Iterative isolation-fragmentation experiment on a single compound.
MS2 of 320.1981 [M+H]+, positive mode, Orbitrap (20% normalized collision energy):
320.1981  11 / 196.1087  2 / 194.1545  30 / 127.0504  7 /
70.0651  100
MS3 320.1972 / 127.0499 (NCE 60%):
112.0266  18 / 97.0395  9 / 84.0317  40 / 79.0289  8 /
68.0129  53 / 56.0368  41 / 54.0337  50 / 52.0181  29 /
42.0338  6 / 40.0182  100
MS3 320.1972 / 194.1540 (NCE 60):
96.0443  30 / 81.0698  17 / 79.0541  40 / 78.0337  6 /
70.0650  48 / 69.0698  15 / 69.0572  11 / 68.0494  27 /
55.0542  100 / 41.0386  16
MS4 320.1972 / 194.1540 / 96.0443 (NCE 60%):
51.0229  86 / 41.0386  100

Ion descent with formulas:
C17H26N3O3+, minus C12H19NO gives C5H7N2O2+
C17H26N3O3+, minus C5H6N2O2 gives C12H20NO+, minus C7H14 gives C5H6NO+
Question: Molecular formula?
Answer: C17H25N3O3
Question: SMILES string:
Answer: COc1nccnc1OC1CCN(C(=O)CCC2CCCC2)C1
